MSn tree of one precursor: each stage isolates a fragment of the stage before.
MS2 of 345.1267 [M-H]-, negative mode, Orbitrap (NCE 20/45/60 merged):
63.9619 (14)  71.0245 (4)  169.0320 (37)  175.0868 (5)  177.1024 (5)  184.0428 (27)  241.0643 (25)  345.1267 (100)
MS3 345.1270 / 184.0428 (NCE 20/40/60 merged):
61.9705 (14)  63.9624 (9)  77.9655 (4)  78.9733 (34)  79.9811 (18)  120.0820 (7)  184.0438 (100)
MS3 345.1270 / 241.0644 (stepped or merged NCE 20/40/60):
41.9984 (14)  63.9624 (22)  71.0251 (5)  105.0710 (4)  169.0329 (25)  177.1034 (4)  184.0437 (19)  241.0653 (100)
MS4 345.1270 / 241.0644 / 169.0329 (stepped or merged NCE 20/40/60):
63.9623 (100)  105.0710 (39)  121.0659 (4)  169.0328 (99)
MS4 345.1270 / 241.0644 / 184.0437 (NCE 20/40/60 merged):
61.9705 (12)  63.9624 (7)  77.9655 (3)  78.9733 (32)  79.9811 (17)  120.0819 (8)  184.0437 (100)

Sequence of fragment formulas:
C18H21N2O3S-, minus C10H11NO gives C8H10NO2S-
C18H21N2O3S-, minus C8H8 gives C10H13N2O3S-, minus C2H4N2O gives C8H9O2S-
C18H21N2O3S-, minus C8H8 gives C10H13N2O3S-, minus C2H3NO gives C8H10NO2S-
Formula	C18H22N2O3S
Smiles	c1(S(=O)(=O)NCC(=O)NCCc2ccccc2)cc(C)ccc1C
